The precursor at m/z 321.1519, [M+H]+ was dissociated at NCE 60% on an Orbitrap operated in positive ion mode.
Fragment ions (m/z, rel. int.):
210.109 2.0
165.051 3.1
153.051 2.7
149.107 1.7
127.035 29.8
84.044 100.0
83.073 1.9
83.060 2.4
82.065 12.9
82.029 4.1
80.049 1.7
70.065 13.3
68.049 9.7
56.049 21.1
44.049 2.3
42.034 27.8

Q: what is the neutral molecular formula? C16H18F2N4O. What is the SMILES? Fc1ccc(CC2CCN(C(=O)c3cn(C)nn3)CC2)cc1F.
